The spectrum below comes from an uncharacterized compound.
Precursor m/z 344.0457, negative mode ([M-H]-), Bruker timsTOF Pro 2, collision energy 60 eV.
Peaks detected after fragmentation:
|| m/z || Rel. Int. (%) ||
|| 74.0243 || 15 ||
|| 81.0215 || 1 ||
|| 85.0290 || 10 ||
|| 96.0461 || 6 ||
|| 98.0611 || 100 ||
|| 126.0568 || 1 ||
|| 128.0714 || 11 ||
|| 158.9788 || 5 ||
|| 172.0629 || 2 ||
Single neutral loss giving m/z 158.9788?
C8H11NO4
Substructure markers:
74.0243 = glycinate
Molecular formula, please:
C15H17Cl2NO4
Double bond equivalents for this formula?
7
Structure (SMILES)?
Clc1cc(Cl)ccc1CCN(CC(=O)O)C(=O)C1CCOC1
Compound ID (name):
2-{N-[2-(2,4-dichlorophenyl)ethyl]-1-(oxolan-3-yl)formamido}acetic acid
